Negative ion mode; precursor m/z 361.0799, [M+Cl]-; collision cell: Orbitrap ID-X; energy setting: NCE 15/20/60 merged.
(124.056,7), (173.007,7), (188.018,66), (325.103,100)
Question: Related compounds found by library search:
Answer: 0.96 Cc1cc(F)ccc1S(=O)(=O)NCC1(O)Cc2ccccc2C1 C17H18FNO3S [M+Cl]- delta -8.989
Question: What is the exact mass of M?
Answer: 326.1100
Question: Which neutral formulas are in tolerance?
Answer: C15H19FN2O3S (+1.4 ppm), C14H18N2O7 (-2.8 ppm), C10H14F4N6O2 (-2.9 ppm), C9H20FN6O2PS (+4.6 ppm), C18H18N2O2S (+4.9 ppm); 32 CHNOPSFCl formulas within 5 ppm
Question: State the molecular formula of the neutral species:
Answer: C15H19FN2O3S
Question: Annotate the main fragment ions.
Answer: 325.103 C15H18FN2O3S-
Question: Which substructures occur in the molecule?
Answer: alcohol, sulfonamide, benzene ring, aryl fluoride
Question: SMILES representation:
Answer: Cc1cc(S(=O)(=O)NCCC(O)c2cccn2C)ccc1F
